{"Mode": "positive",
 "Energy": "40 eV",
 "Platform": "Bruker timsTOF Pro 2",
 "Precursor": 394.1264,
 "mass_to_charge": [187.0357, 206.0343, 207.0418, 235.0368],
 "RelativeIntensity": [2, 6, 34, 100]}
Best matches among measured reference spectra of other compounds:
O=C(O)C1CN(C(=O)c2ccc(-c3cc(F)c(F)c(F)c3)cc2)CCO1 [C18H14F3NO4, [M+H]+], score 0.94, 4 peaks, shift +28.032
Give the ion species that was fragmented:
[M+H]+
Exact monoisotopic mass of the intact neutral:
393.1188
Neutral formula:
C20H18F3NO4
Note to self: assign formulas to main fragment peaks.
235.0368 C13H6F3O+, 207.0418 C12H6F3+, 206.0343 C12H5F3+
Sum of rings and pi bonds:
11
What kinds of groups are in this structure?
carboxylic acid; amide; benzene ring; aryl fluoride
So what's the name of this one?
2-[N-(oxan-4-yl)-1-{3',4',5'-trifluoro-[1,1'-biphenyl]-4-yl}formamido]acetic acid
Candidate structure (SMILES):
O=C(O)CN(C(=O)c1ccc(-c2cc(F)c(F)c(F)c2)cc1)C1CCOCC1
